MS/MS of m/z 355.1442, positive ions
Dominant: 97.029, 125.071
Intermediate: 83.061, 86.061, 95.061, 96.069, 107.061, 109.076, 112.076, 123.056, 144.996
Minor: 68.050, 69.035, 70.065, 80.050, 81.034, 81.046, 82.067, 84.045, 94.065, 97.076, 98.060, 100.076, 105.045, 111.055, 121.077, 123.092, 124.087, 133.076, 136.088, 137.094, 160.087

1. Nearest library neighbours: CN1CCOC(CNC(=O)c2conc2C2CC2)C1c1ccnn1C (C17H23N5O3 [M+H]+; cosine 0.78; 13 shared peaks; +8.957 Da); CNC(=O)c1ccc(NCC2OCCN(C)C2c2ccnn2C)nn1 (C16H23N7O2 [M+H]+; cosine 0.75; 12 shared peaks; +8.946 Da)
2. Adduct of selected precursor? [M+H]+
3. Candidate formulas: C15H20ClFN6O (-0.5 ppm), C15H28ClFN2S2 (+0.8 ppm), C15H22N4O4S (+2.1 ppm), C10H20ClF5N6 (+3.1 ppm); 76 CHNOPSFCl formulas within 10 ppm
4. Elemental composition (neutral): C15H22N4O4S
5. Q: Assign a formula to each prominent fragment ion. 125.071 C6H9N2O+; 112.076 C6H10NO+; 95.061 C5H7N2+
6. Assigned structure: Cc1ccc(S(=O)(=O)NCC2OCCN(C)C2c2ccnn2C)o1
7. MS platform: Bruker timsTOF Pro 2
8. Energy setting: 60 eV
9. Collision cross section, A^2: 182.5
